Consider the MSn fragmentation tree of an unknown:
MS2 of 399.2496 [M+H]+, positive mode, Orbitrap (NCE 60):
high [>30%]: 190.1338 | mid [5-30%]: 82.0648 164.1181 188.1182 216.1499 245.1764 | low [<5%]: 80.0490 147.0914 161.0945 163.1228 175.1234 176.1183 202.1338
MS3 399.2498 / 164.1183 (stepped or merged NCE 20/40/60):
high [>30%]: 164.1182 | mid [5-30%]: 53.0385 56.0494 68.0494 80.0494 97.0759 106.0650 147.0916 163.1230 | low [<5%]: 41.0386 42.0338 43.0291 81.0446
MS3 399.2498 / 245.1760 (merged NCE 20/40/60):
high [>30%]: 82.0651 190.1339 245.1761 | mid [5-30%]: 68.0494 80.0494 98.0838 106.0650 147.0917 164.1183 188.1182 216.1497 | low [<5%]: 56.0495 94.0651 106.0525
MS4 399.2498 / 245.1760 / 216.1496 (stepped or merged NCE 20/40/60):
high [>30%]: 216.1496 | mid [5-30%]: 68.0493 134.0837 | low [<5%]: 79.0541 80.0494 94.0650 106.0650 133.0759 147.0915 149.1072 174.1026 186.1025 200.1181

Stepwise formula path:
C21H31N6O2+, minus C12H17N3O2 gives C9H14N3+
C21H31N6O2+, minus C7H10N2O2 gives C14H21N4+, minus CH3N gives C13H18N3+
Q: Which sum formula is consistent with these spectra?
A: C21H30N6O2
Q: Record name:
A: 2-cyclopropyl-4,5-dimethyl-6-(4-{[5-(oxan-4-yl)-1,3,4-oxadiazol-2-yl]methyl}piperazin-1-yl)pyrimidine
Q: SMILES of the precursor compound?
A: n1c(C2CC2)nc(N2CCN(Cc3nnc(C4CCOCC4)o3)CC2)c(C)c1C
